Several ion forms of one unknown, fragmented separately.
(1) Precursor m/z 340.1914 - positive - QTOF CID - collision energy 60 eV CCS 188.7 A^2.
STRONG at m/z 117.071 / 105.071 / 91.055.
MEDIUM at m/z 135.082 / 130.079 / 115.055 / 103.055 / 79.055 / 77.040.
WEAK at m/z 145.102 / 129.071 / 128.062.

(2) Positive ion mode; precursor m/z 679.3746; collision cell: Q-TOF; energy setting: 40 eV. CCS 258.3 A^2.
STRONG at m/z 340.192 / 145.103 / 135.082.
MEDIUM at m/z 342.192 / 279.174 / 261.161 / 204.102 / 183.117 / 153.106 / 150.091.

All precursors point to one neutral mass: 339.1841 from 340.1914 as [M+H]+, 339.1837 from 679.3746 as [2M+H]+.
1. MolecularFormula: C21H25NO3
2. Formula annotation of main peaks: from the [M+H]+ precursor, 117.071 C9H9+, 115.055 C9H7+, 105.071 C8H9+, 91.055 C7H7+, 79.055 C6H7+
3. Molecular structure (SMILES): O=C(NCc1ccc(CCO)cc1)C1CCCOC1c1ccccc1
